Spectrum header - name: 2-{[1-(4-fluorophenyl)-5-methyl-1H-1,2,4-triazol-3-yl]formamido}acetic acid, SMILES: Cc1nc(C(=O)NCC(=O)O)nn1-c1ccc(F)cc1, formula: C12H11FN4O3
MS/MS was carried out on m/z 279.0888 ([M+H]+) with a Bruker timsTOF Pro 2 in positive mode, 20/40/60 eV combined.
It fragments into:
Strong [above 30% of base peak]: 83.029 135.036 204.057 233.084 | Medium [5-30%]: 95.029 222.068 279.089 | Weak [below 5%]: 75.023 108.025 123.035 163.031
